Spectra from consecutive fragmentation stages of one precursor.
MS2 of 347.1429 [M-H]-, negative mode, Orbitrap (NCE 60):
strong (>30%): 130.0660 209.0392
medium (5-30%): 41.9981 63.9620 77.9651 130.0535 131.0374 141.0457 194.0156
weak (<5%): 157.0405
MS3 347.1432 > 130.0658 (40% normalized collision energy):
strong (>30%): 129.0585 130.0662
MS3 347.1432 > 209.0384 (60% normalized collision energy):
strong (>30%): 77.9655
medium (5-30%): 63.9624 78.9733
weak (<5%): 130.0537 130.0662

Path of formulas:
C18H23N2O3S- -(C9H15NO3S)-> C9H8N-
C18H23N2O3S- -(C9H14O)-> C9H9N2O2S-
formula: C18H24N2O3S
smiles: Cn1cc(S(=O)(=O)NC(=O)CCCC2CCCC2)c2ccccc21
